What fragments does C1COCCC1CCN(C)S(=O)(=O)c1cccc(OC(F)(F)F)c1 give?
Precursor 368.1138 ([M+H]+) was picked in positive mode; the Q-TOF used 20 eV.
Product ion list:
95.0858(5)
113.0964(53)
128.1074(13)
142.1229(3)
143.1311(2)
224.9834(9)
256.0254(3)
268.0252(100)
368.1138(13)
Ion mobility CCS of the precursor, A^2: 184.8
